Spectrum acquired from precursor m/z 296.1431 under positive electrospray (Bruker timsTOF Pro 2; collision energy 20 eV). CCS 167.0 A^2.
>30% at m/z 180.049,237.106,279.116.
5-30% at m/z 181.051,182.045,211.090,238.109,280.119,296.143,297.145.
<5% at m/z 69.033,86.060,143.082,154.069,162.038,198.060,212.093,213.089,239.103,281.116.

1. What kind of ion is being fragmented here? [M+H]+
2. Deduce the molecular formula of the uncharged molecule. C14H21N3O2S
3. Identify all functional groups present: amide, thiazole
4. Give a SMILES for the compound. CC(CC(N)=O)N(C)C(=O)c1scnc1C1CCCC1
